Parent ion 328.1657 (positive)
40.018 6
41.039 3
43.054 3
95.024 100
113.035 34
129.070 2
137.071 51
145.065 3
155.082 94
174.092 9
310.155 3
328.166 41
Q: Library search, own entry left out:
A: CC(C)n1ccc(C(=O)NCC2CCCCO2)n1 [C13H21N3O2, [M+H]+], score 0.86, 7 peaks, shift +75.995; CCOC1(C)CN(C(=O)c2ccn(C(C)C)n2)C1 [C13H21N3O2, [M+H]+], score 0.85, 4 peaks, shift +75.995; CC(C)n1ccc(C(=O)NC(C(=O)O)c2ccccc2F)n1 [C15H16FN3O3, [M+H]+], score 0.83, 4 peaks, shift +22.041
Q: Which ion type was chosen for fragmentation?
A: [M+H]+
Q: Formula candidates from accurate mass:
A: C18H21N3O3 (+0.4 ppm), C11H21N9OS (-1.7 ppm), C11H27ClN5O2P (-2.0 ppm), C10H25N5O5S (+2.4 ppm), C15H28ClF2NS (-4.5 ppm); 18 CHNOPSFCl formulas within 5 ppm
Q: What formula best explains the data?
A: C18H21N3O3
Q: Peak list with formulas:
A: 174.092 C11H12NO+; 137.071 C7H9N2O+; 95.024 C4H3N2O+
Q: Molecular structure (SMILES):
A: CC(C)n1ccc(C(=O)N2CC(C(=O)O)C(c3ccccc3)C2)n1
Q: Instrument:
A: Orbitrap ID-X, MSn scans merged into one pseudo-MS2
Q: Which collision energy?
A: merged NCE 20/30/40/60
